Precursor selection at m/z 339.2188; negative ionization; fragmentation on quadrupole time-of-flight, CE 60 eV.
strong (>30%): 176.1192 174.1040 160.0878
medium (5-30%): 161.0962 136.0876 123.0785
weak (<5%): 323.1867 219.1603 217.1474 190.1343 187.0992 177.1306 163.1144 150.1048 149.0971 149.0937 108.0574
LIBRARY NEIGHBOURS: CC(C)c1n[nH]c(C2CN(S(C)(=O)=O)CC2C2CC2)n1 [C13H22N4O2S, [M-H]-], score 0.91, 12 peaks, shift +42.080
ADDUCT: [M-H]-
FORMULA: C20H28N4O
PRECURSOR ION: C20H27N4O-
SMILES: CC(C)c1n[nH]c(C2CN(Cc3ccc(CO)cc3)CC2C2CC2)n1
NAME: (4-{[(3R,4R)-3-cyclopropyl-4-[3-(propan-2-yl)-1H-1,2,4-triazol-5-yl]pyrrolidin-1-yl]methyl}phenyl)methanol
